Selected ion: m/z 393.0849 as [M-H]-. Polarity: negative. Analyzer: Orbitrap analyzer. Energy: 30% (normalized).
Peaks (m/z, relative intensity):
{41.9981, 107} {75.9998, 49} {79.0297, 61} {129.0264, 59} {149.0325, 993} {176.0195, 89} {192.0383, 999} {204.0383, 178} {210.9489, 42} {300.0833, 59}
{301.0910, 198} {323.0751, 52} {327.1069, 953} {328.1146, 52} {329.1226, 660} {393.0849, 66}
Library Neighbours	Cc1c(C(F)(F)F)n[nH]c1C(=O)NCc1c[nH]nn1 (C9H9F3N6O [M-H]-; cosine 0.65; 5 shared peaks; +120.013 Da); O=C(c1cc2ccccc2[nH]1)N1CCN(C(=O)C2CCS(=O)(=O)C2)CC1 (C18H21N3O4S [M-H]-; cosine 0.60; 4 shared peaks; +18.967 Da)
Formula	C14H17F3N4O4S
Fragments	329.1226 C14H16F3N4O2-; 327.1069 C14H14F3N4O2-; 301.0910 C12H12F3N4O2-; 192.0383 C9H4F2N3-; 149.0325 C5H4F3N2-; 129.0264 C5H3F2N2-; 79.0297 C4H3N2-; 41.9981 CNO-
Smiles	CNC(=O)C1CCS(=O)(=O)C12CN(C(=O)c1n[nH]c(C(F)(F)F)c1C)C2
